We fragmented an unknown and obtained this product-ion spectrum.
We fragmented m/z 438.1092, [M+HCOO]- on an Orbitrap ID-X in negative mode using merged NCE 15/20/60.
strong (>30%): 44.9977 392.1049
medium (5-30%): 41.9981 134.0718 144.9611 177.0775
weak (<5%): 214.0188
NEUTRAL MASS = 393.1123
PRECURSOR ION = C19H22Cl2N5O3-
FRAGMENTS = 392.1049 C18H20Cl2N5O-; 177.0775 C8H9N4O-; 144.9611 C6H3Cl2-; 134.0718 C7H8N3-; 41.9981 CNO-
DIAGNOSTIC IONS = 41.9981 = cyanate
FORMULA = C18H21Cl2N5O
RDBE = 10
GROUPS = urea, benzene ring, pyrrolidine, aryl chloride
SMILES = Cc1nc2n(n1)CC(NC(=O)N1CCCC1c1ccc(Cl)c(Cl)c1)CC2
